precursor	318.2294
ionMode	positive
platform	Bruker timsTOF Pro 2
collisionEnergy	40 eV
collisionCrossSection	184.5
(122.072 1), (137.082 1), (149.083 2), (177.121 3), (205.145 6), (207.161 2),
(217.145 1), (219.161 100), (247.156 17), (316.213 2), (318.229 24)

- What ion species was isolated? [M+H]+
- Monoisotopic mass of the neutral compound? 317.2216
- Molecular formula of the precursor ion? C17H28N5O+
- Peak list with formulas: 247.156 C13H19N4O+; 219.161 C12H19N4+; 205.145 C11H17N4+
- Composition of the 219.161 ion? C12H19N4+
- Can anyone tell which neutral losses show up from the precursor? C4H9N (pyrrolidine) to 247.156
- State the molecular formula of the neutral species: C17H27N5O
- rdbe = 7
- Groups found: amide, aniline nitrogen, piperidine, pyrrolidine, pyrimidine
- SMILES: CC1CCCN(c2cc(N(C)CC(=O)N3CCCC3)ncn2)C1
